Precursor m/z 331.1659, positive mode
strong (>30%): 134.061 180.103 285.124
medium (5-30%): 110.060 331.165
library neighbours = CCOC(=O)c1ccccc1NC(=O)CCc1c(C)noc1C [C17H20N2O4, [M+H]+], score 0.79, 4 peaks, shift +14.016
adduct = [M+H]+
neutral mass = 330.1580
formula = C18H22N2O4
neutral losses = C2H6O (ethanol) to 285.124
smiles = CCOC(=O)c1ccccc1N(C)C(=O)CCc1c(C)noc1C
instrument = Bruker timsTOF Pro 2
collision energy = 20 eV
ccs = 174.4
